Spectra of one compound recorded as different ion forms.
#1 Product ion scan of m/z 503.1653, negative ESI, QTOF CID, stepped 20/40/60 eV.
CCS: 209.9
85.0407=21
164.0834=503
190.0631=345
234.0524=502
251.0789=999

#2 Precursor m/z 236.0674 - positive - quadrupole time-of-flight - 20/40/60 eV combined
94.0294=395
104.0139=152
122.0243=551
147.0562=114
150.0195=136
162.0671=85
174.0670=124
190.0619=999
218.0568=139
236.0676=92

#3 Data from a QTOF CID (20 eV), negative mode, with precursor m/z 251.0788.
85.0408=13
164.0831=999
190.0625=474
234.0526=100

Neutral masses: 252.0863 from 503.1653 as [2M-H]-, 252.0867 from 236.0674 as [M+H-NH3]+, 252.0861 from 251.0788 as [M-H]-.
Which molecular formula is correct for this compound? C10H12N4O4
Interpreted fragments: from the [M-H]- precursor, 234.0526 C10H8N3O4-, 190.0625 C9H8N3O2-, 164.0831 C8H10N3O-
What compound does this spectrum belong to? 6-{[2-(carbamoylamino)ethyl]carbamoyl}pyridine-2-carboxylic acid
Translate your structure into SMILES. NC(=O)NCCNC(=O)c1cccc(C(=O)O)n1
